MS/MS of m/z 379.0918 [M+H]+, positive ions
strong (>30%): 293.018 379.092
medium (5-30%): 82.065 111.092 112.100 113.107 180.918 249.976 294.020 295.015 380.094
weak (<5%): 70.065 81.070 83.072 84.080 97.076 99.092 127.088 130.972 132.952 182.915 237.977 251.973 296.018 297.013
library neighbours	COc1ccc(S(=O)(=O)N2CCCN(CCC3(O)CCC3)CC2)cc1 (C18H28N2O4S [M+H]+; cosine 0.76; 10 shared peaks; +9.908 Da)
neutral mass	378.0839
candidate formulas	C15H23ClN2O3S2 (+1.7 ppm), C9H15F4N6O4P (+4.4 ppm), C25H15O2P (+9.4 ppm), C19H15N4O3P (-9.7 ppm); 172 CHNOPSFCl formulas within 10 ppm
formula	C15H23ClN2O3S2
fragments	293.018 C10H14ClN2O2S2+, 249.976 C8H9ClNO2S2+, 180.918 C4H2ClO2S2+, 112.100 C6H12N2+, 111.092 C6H11N2+, 97.076 C5H9N2+, 82.065 C5H8N+, 81.070 C6H9+
smiles	O=S(=O)(c1ccc(Cl)s1)N1CCCN(CCC2CCCO2)CC1
instrument	Bruker timsTOF Pro 2
collision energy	20/40/60 eV combined
ccs	180.9
